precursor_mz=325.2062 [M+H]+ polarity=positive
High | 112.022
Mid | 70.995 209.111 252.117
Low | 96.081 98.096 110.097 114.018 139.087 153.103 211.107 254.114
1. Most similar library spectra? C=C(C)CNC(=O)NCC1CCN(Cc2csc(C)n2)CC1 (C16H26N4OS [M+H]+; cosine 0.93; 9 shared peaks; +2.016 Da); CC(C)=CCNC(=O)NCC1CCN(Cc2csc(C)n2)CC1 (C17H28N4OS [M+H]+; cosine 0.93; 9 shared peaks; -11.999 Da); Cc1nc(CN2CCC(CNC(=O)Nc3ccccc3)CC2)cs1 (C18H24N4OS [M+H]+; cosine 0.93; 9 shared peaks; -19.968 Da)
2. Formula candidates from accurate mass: C17H34Cl2O (+0.8 ppm), C16H28N4OS (+1.7 ppm), C18H26F2N2O (-7.4 ppm), C16H25FN4O2 (+8.5 ppm); 21 CHNOPSFCl formulas within 10 ppm
3. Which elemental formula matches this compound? C16H28N4OS
4. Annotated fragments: 252.117 C12H18N3OS+, 209.111 C11H17N2S+, 112.022 C5H6NS+
5. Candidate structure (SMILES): C1CN(Cc2csc(C)n2)CCC1CNC(=O)NC(C)(C)C
6. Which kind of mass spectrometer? Bruker timsTOF Pro 2
7. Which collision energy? 40 eV
8. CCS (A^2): 178.5
